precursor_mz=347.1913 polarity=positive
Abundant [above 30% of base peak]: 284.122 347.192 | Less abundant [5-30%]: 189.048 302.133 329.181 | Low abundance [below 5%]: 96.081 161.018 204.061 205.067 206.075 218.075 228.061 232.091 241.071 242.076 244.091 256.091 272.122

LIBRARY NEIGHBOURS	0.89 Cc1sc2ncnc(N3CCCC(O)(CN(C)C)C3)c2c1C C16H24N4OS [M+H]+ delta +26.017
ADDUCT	[M+H]+
NEUTRAL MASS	346.1827
CANDIDATE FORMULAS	C18H32ClO2P (+3.4 ppm), C18H26N4OS (+3.7 ppm), C10H25ClF2N8O (+9.3 ppm); 37 CHNOPSFCl formulas within 10 ppm
FORMULA	C18H26N4OS
FRAGMENTS	329.181 C18H25N4S+, 302.133 C16H20N3OS+, 284.122 C16H18N3S+, 206.075 C10H12N3S+, 189.048 C10H9N2S+
GROUPS	alcohol, tertiary amine, piperidine, thiophene, pyrimidine
SMILES	CN(C)CC1(O)CCCN(c2ncnc3sc4c(c23)CCCC4)C1
INSTRUMENT	Bruker timsTOF Pro 2
COLLISION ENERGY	20/40/60 eV combined
CCS	182.6
